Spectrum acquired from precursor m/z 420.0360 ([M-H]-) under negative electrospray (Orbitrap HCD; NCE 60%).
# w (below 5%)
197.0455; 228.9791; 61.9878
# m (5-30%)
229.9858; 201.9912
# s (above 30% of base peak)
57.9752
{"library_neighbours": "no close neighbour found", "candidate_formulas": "C14H20Cl2F3N3S2 (+1.2 ppm), C22H15NO4S2 (-2.3 ppm), C15H12F4N3O5P (-4.3 ppm); 137 CHNOPSFCl formulas within 5 ppm", "formula": "C22H15NO4S2", "precursor_ion": "C22H14NO4S2-", "smiles": "O=C(O)c1ccc(-c2ccc(C=C3SC(=S)N(Cc4ccccc4)C3=O)o2)cc1", "name": "Leukadherin-1"}
